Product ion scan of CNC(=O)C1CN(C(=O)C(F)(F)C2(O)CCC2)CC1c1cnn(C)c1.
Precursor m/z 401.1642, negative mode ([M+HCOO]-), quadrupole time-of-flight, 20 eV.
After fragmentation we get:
(94.0112, 53); (164.0523, 25); (285.1173, 999); (315.1468, 21); (335.1521, 25); (355.1594, 855); (401.1658, 33)
